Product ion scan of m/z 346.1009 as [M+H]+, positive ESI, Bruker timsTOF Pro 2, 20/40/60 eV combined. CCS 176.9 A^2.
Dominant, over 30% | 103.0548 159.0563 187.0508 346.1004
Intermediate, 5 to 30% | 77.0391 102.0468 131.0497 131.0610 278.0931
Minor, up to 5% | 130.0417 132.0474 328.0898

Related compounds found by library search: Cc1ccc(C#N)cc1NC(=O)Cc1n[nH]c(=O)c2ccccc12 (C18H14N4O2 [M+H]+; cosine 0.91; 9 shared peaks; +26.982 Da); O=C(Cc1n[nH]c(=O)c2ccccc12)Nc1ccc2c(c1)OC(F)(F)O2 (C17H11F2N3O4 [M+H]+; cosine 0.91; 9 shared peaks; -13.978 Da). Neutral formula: C17H13F2N3O3. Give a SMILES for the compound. O=C(Cc1n[nH]c(=O)c2ccccc12)Nc1ccccc1OC(F)F. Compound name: N-[2-(difluoromethoxy)phenyl]-2-(4-oxo-3,4-dihydrophthalazin-1-yl)acetamide.
